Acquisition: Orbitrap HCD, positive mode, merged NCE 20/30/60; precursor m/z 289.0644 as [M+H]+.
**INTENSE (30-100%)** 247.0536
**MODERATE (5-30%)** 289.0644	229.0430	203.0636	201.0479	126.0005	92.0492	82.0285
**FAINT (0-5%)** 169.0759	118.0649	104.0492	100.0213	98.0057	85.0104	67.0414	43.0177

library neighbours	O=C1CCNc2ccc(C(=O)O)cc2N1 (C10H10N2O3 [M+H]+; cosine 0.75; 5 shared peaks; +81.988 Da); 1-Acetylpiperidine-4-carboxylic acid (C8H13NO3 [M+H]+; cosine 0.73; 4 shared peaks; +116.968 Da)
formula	C14H12N2O3S
precursor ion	C14H13N2O3S+
fragments	247.0536 C12H11N2O2S+; 229.0430 C12H9N2OS+; 126.0005 C5H4NOS+
groups	carboxylic acid, amide, benzene ring, thiazole
smiles	CC(=O)N(c1ccccc1)c1nc(C=CC(=O)O)cs1
